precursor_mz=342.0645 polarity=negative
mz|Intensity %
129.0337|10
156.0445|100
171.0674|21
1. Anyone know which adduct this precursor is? [M-H]-
2. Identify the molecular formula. C13H12F3N5OS
3. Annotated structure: Cn1c2ccccc2n2c(SCC(=O)NCC(F)(F)F)nnc12
4. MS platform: Bruker timsTOF Pro 2
5. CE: 60 eV
6. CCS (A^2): 170.7
